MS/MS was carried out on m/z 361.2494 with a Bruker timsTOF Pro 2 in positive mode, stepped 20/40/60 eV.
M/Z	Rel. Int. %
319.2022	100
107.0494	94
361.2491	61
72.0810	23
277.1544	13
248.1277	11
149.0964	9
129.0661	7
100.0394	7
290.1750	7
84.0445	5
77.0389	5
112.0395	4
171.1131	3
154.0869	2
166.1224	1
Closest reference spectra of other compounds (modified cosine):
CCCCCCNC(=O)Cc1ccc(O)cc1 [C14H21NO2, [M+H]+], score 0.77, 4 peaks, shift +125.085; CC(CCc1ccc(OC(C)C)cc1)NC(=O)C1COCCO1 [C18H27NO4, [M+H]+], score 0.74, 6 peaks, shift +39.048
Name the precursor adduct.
[M+H]+
Formulas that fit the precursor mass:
C14H32N8OS (+0.4 ppm), C19H37O4P (-2.3 ppm), C21H32N2O3 (+2.3 ppm), C18H36N2O3S (-7.1 ppm), C17H28N8O (+9.8 ppm); 21 CHNOPSFCl formulas within 10 ppm
Which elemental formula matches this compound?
C21H32N2O3
Predicted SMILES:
CC(CCc1ccc(OC(C)C)cc1)NC(=O)C1CC(=O)N(C(C)C)C1
